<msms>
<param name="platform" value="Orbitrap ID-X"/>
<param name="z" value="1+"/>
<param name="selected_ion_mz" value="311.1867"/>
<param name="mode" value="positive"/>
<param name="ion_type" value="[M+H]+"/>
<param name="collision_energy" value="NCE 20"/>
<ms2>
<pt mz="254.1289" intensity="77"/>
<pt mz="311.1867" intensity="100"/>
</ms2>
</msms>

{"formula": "C18H22N4O", "smiles": "Cc1ccccc1-c1cc(N2CCN(C)CC2)ncc1C(N)=O"}
